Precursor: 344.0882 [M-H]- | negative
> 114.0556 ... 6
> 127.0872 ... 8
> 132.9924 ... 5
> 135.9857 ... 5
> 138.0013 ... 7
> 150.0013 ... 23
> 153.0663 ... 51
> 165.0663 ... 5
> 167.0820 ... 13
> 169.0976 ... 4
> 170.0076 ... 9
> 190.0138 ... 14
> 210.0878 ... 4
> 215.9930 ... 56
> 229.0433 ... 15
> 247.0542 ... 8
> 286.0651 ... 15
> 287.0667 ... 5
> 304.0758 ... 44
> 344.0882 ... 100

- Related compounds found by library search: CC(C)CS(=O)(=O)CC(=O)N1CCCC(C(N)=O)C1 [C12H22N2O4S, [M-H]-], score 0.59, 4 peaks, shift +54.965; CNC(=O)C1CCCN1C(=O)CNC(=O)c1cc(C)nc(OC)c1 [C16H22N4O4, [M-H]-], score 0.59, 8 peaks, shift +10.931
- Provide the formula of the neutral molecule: C14H17F2N3O3S
- Inferred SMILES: CNC(=O)C1CCCN1C(=O)CNC(=O)c1ccsc1C(F)F
- Which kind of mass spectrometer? Orbitrap ID-X
- CE: NCE 20%
